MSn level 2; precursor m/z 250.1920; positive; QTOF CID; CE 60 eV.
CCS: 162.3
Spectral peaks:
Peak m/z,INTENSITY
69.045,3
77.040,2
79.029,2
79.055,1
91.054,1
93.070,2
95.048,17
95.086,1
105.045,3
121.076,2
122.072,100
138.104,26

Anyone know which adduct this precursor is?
[M+H]+
Q: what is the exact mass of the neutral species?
249.1841
Give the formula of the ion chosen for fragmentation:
C14H24N3O+
Main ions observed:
138.104 C7H12N3+, 122.072 C6H8N3+, 95.048 C6H7O+
Which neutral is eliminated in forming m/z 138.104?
C7H12O
State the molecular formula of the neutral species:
C14H23N3O
Equivalents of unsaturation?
5
Assigned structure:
CC(C)c1nccc(NC2CCCCC2CO)n1
What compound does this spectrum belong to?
[(1R,2R)-2-{[2-(propan-2-yl)pyrimidin-4-yl]amino}cyclohexyl]methanol
